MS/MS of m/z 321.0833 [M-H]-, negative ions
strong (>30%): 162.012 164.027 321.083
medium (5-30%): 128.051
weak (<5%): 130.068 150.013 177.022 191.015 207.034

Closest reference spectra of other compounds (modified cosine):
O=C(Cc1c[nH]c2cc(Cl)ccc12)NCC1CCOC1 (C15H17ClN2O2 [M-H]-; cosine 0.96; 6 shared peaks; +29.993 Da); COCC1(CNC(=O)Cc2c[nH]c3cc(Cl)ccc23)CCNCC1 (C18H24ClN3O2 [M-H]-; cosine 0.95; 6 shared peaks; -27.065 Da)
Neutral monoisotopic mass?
322.0907
Formula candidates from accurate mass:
C16H19ClN2OS (-0.3 ppm), C9H10F4N8O (-2.5 ppm), C11H14ClF3N6 (-4.6 ppm), C21H16ClF (-5.8 ppm); 70 CHNOPSFCl formulas within 10 ppm
Assigned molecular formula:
C16H19ClN2OS
Functional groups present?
amide, thioether, benzene ring, indole, aryl chloride
Molecular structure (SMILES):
O=C(Cc1c[nH]c2ccc(Cl)cc12)NCC1CCSCC1
Instrument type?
Bruker timsTOF Pro 2
CE:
40 eV
CCS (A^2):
186.4
